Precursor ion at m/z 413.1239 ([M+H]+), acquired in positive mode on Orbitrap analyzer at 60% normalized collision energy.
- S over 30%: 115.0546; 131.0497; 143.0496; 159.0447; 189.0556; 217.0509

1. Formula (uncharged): C22H20O8
2. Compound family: Lignan lactones
3. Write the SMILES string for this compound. COc1cc(C2c3cc4c(cc3C(=O)C3COC(=O)C32)OCO4)cc(OC)c1OC
4. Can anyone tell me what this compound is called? Podophyllotoxone
